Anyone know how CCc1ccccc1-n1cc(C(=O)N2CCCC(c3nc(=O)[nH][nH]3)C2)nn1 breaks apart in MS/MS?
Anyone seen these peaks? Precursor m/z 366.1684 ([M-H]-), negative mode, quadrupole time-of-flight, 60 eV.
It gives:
167.094 100
172.064 8
98.035 6
165.078 4
110.035 4
187.087 2
